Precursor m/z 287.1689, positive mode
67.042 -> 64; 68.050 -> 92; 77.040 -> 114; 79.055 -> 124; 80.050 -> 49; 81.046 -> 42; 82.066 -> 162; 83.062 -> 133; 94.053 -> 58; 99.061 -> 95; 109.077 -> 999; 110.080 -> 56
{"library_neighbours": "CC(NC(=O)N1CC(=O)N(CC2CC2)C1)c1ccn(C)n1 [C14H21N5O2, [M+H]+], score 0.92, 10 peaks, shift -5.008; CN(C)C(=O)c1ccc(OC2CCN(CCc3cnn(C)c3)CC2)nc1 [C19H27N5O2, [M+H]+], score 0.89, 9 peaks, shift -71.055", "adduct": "[M+H]+", "candidate_formulas": "C10H21F3N4O2 (-0.1 ppm), C11H25F2N2O2P (-1.9 ppm), C13H20F2N4O (+3.9 ppm); 12 CHNOPSFCl formulas within 10 ppm", "formula": "C13H20F2N4O", "rdbe": "5", "smiles": "c1(CCNC(=O)NC2CCC(F)(F)CC2)cnn(C)c1", "instrument": "Bruker timsTOF Pro 2", "collision_energy": "60 eV"}
